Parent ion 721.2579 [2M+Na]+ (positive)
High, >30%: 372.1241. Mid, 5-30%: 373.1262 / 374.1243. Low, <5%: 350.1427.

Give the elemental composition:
C18H23NO4S
Major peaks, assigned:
372.1241 C18H23NNaO4S+
Which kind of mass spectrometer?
Bruker timsTOF Pro 2
Energy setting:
20 eV
CCS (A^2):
278.8
